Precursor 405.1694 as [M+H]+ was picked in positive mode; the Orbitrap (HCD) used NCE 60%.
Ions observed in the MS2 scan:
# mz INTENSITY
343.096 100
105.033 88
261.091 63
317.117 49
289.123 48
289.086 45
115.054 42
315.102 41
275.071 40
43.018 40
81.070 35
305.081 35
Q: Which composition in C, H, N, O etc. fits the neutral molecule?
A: C25H24O5
Q: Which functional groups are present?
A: ketone, phenol, benzene ring
Q: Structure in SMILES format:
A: CC(CC)C(=O)c1c2c(c3oc(=O)cc(-c4ccccc4)c3c1O)C=CC(C)(C)O2
Q: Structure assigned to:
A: MAB5
Q: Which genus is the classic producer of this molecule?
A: Mammea
